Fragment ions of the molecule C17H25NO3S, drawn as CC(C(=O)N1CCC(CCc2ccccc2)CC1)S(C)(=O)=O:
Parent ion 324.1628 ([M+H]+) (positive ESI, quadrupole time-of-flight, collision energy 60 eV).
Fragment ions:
70.065 326
84.081 451
91.054 736
98.060 286
98.097 188
126.092 999
129.070 209
140.108 222
